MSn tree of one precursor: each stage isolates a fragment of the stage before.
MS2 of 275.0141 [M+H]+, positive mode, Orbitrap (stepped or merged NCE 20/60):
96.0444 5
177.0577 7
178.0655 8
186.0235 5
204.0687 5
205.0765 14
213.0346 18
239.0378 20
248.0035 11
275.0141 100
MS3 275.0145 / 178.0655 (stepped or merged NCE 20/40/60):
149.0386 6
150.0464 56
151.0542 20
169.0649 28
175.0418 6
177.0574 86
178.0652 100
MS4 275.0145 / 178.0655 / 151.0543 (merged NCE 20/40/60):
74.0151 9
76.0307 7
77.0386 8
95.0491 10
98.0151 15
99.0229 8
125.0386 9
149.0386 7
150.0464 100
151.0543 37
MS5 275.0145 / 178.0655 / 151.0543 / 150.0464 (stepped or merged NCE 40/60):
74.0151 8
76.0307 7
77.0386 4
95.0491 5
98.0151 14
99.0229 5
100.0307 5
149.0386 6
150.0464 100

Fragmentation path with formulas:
C14H9Cl2N2+, minus CHCl2N gives C13H8N+, minus CHN gives C12H7+, minus H gives C12H6+
- Assigned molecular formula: C14H8Cl2N2
- Class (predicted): Benzenoids > Benzene and substituted derivatives > Halobenzenes
- Identify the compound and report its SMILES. C(#N)C(=Cc1cc(Cl)cc(Cl)c1)c1cccnc1
